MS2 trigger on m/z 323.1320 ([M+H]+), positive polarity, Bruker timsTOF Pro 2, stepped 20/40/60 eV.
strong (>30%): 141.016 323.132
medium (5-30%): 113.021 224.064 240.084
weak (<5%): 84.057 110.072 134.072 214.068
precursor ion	C15H17F2N4O2+
formula	C15H16F2N4O2
smiles	n1(C)cnnc1C1CC(OC)CN1C(=O)c1cc(F)ccc1F
